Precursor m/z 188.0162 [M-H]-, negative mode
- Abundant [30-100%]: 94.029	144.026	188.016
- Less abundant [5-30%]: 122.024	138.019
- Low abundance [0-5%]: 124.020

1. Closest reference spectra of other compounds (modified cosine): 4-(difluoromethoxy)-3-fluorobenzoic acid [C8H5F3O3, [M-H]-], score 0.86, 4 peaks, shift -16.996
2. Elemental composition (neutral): C7H5F2NO3
3. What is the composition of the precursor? C7H4F2NO3-
4. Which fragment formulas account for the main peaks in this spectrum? 144.026 C6H4F2NO-, 138.019 C6H4NO3-, 124.020 C6H3FNO-, 122.024 C6H4NO2-, 94.029 C5H4NO-
5. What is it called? 6-(Difluoromethoxy)picolinic acid
6. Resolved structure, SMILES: O=C(O)c1cccc(OC(F)F)n1
7. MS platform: Orbitrap ID-X
8. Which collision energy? NCE 15%
